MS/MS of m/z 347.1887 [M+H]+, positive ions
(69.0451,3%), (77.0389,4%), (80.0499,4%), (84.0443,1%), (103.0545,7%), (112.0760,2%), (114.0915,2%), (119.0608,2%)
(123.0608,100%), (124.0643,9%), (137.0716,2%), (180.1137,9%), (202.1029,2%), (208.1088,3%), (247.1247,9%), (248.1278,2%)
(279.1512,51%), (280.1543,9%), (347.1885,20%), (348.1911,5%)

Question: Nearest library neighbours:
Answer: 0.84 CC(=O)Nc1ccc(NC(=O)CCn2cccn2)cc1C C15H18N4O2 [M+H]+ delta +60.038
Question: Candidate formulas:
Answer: C18H23FN4O2 (+2.7 ppm), C12H25F3N4O4 (-3.9 ppm), C21H22N4O (+6.0 ppm), C12H28ClFN4O4 (+9.0 ppm); 44 CHNOPSFCl formulas within 10 ppm
Question: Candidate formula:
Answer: C18H23FN4O2
Question: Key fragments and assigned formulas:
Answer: 279.1512 C15H20FN2O2+, 247.1247 C14H16FN2O+, 180.1137 C9H14N3O+, 123.0608 C8H8F+, 103.0545 C8H7+
Question: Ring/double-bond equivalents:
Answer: 9
Question: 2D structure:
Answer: COC1CC(c2ncc[nH]2)N(CC(=O)NCc2ccc(C)c(F)c2)C1
Question: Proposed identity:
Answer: N-[(3-fluoro-4-methylphenyl)methyl]-2-[(4R)-2-(1H-imidazol-2-yl)-4-methoxypyrrolidin-1-yl]acetamide
Question: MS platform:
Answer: Bruker timsTOF Pro 2
Question: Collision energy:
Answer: stepped 20/40/60 eV
Question: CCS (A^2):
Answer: 188.6
